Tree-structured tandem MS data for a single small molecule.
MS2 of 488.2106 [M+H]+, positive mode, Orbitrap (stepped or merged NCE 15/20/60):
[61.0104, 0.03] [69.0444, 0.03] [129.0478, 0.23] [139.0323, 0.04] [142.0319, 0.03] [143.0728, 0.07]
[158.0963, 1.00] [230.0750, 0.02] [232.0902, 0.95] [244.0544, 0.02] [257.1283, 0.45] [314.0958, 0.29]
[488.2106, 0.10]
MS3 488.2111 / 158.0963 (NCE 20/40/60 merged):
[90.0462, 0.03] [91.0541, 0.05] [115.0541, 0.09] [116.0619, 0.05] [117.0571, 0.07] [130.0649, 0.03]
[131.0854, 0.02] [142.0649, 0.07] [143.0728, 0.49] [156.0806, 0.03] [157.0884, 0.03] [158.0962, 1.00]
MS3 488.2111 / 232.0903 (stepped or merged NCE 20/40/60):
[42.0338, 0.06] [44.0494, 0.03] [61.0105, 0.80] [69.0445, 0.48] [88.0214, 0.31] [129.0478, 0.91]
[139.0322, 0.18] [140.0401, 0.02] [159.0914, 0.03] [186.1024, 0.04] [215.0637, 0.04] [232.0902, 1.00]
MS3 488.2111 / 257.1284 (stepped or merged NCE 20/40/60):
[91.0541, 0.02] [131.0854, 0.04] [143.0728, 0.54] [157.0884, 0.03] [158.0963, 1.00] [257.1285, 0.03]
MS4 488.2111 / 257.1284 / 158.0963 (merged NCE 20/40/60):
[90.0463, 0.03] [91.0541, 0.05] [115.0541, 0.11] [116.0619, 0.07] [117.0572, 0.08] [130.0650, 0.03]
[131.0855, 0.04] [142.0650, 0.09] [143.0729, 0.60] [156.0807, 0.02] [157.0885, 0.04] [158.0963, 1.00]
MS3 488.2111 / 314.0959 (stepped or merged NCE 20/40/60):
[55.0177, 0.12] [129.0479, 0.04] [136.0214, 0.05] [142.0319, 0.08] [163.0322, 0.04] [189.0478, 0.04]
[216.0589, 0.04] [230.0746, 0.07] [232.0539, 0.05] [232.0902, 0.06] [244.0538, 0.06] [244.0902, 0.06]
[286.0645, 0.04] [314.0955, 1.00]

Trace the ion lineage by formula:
C27H30N5O2S+, minus C16H18N4O2S gives C11H12N+
C27H30N5O2S+, minus C15H16N2O2 gives C12H14N3S+
C27H30N5O2S+, minus C12H13N3S gives C15H17N2O2+, minus C4H5NO2 gives C11H12N+
C27H30N5O2S+, minus C11H14N2 gives C16H16N3O2S+
Neutral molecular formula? C27H29N5O2S
Best-matching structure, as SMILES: Cc1ccc2[nH]cc(CCNC(=O)CCC(=O)N3CCSc4c3c(C)nn4-c3ccccc3)c2c1
